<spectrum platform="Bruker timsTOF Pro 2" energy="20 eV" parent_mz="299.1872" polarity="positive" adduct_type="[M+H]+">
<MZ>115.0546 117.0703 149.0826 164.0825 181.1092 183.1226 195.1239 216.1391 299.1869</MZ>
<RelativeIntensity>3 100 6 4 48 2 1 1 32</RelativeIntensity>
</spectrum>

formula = C17H22N4O
smiles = COC1CC(c2nc(C)n[nH]2)N(CC=Cc2ccccc2)C1
